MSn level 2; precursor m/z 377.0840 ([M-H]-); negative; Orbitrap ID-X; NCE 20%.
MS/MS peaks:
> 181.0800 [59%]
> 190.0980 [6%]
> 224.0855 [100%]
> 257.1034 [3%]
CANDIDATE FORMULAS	C19H16F2O6 (-0.6 ppm), C17H19ClN4O2S (-1.2 ppm), C17H25Cl2O3P (-1.5 ppm), C12H16F2N6O4S (-2.4 ppm); 77 CHNOPSFCl formulas within 5 ppm
FORMULA	C17H19ClN4O2S
PRECURSOR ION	C17H18ClN4O2S-
FRAGMENTS	181.0800 C9H13N2S-
SMILES	CCN1CCc2c(sc(NC(=O)Nc3ccc(Cl)cc3)c2C(N)=O)C1
NAME	PROTO-1
